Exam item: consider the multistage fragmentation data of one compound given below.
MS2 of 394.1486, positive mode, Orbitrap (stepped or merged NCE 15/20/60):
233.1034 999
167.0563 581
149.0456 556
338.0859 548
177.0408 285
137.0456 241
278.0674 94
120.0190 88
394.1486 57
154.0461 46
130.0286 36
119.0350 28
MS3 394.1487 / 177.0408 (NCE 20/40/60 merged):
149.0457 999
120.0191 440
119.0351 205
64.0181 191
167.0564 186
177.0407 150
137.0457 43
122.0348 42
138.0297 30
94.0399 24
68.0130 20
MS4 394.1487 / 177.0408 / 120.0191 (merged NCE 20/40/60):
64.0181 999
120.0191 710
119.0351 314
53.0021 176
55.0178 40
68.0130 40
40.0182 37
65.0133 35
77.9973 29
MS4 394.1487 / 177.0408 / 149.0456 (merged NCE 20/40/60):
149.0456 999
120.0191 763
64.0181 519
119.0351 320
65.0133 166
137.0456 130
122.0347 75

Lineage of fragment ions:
C18H19F3N5O2+, minus C11H14F3N gives C7H5N4O2+, minus C2H3NO gives C5H2N3O+
C18H19F3N5O2+, minus C11H14F3N gives C7H5N4O2+, minus CO gives C6H5N4O+
Which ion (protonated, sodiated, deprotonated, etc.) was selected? [M+H]+
Candidate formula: C18H18F3N5O2
Predicted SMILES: C(=O)(Cn1cnc2c(cnn2C(C)(C)C)c1=O)Nc1ccccc1C(F)(F)F
